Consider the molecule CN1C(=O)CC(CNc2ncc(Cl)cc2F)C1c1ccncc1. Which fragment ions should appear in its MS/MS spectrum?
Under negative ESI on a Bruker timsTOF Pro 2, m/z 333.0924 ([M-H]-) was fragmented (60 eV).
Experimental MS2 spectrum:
92.051 23 C6H6N-
109.021 58 C5H2FN2-
118.065 44 C8H8N-
118.067 99
132.031 48
144.998 999 C5H3ClFN2-
